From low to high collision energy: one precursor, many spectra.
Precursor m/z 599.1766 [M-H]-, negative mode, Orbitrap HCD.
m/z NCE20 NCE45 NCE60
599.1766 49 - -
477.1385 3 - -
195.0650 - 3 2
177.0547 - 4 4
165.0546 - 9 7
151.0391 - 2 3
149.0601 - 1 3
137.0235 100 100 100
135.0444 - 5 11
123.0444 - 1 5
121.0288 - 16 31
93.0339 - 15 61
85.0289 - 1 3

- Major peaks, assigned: 135.0444 C8H7O2-, 121.0288 C7H5O2-, 93.0339 C6H5O-
- Based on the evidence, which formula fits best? C30H32O13
- Structure, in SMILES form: CC12CC3(O)OC(O1)C1(COC(=O)c4ccc(O)cc4)C3CC21OC1OC(COC(=O)c2ccccc2)C(O)C(O)C1O
- Assigned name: Benzoyloxypaeoniflorin
